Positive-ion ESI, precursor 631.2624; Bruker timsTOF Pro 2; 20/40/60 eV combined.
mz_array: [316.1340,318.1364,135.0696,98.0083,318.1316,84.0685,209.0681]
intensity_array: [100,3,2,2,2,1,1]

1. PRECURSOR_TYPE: [2M+H]+
2. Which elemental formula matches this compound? C14H17N7S
3. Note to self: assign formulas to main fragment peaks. 316.1340 C14H18N7S+
4. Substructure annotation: tertiary amine, piperazine, thiazole
5. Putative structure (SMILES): s1cnc(CN2CCN(c3ccc4nnc(C)n4n3)CC2)c1
